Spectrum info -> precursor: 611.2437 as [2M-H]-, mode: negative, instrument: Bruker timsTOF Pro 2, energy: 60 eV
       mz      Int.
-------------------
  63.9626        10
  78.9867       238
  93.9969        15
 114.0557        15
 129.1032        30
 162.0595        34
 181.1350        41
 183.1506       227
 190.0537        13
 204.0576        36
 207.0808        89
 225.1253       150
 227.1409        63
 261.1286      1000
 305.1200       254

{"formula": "C12H22N2O5S", "smiles": "CCC(C)C(NS(C)(=O)=O)C(=O)N1CCC(C(=O)O)C1"}
